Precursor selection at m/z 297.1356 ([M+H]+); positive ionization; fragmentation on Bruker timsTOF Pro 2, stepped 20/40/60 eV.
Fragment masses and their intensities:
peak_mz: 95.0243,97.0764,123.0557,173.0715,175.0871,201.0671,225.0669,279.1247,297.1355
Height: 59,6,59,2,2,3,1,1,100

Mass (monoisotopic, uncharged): 296.1273. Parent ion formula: C16H17N4O2+. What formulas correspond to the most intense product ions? 123.0557 C6H7N2O+, 97.0764 C5H9N2+, 95.0243 C4H3N2O+. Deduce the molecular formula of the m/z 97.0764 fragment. C5H9N2+. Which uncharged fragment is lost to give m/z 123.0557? C10H10N2O. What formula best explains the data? C16H16N4O2. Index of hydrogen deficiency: 11. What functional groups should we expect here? amide, benzene ring, pyrazole. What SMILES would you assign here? c1(NC(=O)c2cnn(CC)c2)ccc(C)c(-c2ncco2)c1. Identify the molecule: 1-ethyl-N-[4-methyl-3-(1,3-oxazol-2-yl)phenyl]-1H-pyrazole-4-carboxamide.
